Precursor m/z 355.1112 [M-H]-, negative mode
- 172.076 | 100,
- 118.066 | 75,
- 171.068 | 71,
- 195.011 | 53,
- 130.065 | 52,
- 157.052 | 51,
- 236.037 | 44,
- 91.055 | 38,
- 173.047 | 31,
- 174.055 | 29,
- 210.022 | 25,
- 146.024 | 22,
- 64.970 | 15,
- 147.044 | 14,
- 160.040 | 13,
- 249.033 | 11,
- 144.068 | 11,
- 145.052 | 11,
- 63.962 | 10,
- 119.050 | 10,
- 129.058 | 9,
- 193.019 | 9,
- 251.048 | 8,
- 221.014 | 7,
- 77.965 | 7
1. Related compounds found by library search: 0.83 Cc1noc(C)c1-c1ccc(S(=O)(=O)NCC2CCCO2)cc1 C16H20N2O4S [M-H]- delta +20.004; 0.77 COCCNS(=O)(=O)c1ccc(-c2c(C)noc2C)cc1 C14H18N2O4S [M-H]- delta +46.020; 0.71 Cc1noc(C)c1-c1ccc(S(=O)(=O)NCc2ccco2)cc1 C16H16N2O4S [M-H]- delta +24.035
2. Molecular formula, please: C19H20N2O3S
3. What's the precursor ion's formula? C19H19N2O3S-
4. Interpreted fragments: 236.037 C11H10NO3S-; 172.076 C11H10NO-; 171.068 C11H9NO-; 157.052 C10H7NO-; 130.065 C9H8N-; 118.066 C8H8N-; 91.055 C7H7-; 64.970 HO2S-
5. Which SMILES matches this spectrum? n1oc(C)c(-c2ccc(S(=O)(=O)NCCc3ccccc3)cc2)c1C
6. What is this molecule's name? 4-(3,5-DIMETHYL-1,2-OXAZOL-4-YL)-N-(2-PHENYLETHYL)BENZENE-1-SULFONAMIDE
7. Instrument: Orbitrap ID-X
8. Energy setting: NCE 60
